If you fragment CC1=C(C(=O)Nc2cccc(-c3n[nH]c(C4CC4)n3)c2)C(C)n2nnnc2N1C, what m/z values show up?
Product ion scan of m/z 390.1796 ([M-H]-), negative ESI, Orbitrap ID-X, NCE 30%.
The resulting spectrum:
134.061 5
164.094 100 C7H10N5-
199.099 5 C11H11N4-
225.078 8 C12H9N4O-
291.126 4 C17H15N4O-
